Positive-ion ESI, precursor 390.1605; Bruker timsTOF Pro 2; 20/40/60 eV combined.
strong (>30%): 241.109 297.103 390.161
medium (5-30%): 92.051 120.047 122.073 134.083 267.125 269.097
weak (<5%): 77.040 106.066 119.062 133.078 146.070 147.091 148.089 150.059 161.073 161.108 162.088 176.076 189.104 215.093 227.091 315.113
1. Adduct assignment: [M+H]+
2. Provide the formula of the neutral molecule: C18H23N5O3S
3. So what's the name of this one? 6-[4-(2-methanesulfonylethyl)piperazin-1-yl]-N-phenylpyridazine-3-carboxamide
4. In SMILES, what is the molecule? CS(=O)(=O)CCN1CCN(c2ccc(C(=O)Nc3ccccc3)nn2)CC1
